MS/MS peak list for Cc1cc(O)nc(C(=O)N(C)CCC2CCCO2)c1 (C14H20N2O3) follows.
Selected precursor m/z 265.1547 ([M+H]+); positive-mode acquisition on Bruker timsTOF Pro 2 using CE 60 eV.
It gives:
| m/z | rel. int. | ion |
|---|---|---|
| 77.0383 | 8 | C6H5+ |
| 79.0543 | 7 | C6H7+ |
| 80.0493 | 35 | C5H6N+ |
| 81.0696 | 2 | C6H9+ |
| 108.0450 | 100 | C6H6NO+ |
